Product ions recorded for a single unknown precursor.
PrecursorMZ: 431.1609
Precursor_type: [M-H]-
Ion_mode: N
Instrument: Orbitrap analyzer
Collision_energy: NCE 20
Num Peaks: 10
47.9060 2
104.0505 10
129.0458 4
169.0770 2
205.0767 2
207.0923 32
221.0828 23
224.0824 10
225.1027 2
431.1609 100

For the [M-H]- case the neutral comes to 431.1609 + 1.0073 = 432.1682 Da.
Elemental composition C26H20N6O (-3.9 ppm, RDBE 20), picked from 93 formulas within 5 ppm.
MS2 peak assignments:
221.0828 C13H9N4-, loss of C13H10N2O
129.0458 C8H5N2-, loss of C18H14N4O
Cleavage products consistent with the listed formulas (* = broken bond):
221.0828 *n1nnc(-c2ccncc2)c1-c1ccccc1
The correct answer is IWP-O1, C26H20N6O, SMILES O=C(Cn1nnc(-c2ccncc2)c1-c1ccccc1)Nc1ccc(-c2ccccc2)cn1.
